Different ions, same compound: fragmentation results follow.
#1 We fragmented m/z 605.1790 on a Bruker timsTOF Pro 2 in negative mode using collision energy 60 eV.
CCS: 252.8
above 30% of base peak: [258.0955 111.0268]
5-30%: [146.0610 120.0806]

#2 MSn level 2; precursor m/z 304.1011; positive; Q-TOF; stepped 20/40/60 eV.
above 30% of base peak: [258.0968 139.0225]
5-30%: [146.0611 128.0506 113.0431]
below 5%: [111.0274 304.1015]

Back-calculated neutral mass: 303.0931 from 605.1790 as [2M-H]-; 303.0938 from 304.1011 as [M+H]+.
What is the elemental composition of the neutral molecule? C16H17NO3S
Annotate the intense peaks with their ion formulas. from the [2M-H]- precursor, 258.0955 C15H16NOS-; 146.0610 C9H8NO-; 120.0806 C8H10N-; 111.0268 C6H7S-
Report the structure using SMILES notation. Cc1cc(C(=O)Nc2cccc(C(C)C(=O)O)c2)sc1C
